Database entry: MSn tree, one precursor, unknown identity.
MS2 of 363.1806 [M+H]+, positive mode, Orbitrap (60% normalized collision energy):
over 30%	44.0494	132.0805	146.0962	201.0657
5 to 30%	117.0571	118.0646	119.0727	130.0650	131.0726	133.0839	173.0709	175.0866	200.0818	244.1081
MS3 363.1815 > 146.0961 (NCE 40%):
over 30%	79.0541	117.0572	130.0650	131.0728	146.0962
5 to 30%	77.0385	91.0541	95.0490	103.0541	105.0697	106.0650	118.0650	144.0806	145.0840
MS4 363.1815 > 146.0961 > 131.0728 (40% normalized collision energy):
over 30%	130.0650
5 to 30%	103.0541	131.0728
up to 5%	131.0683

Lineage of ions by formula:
C21H23N4O2+ -(C11H11N3O2)-> C10H12N+ -(CH3)-> C9H9N+
- Proposed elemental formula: C21H22N4O2
- Candidate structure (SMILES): Cn1c(=O)ccc2ccc(NC(=O)NCCN3CCc4ccccc43)cc21
